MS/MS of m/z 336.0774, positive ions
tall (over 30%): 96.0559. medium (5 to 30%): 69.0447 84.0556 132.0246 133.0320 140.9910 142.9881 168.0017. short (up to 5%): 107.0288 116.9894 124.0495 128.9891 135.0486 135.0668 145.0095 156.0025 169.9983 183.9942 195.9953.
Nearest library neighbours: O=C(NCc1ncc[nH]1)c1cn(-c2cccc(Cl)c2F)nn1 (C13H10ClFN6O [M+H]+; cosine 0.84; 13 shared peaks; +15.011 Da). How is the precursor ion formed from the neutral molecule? [M+H]+. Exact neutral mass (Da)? 335.0698. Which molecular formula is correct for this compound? C13H11ClFN7O. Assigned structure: Cn1ncnc1CNC(=O)c1cn(-c2cccc(Cl)c2F)nn1. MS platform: Bruker timsTOF Pro 2. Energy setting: 60 eV. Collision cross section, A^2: 179.3.
